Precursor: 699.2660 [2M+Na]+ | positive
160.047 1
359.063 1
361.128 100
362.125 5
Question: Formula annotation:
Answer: C18H18N4O3
Question: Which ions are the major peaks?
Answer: 361.128 C18H18N4NaO3+
Question: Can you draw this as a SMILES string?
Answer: n1c(CNC(=O)c2ccccc2OC)n[nH]c1-c1ccc(OC)cc1
Question: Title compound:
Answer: 2-methoxy-N-{[5-(4-methoxyphenyl)-1H-1,2,4-triazol-3-yl]methyl}benzamide
Question: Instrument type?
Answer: Bruker timsTOF Pro 2
Question: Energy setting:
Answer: 40 eV
Question: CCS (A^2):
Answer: 254.0
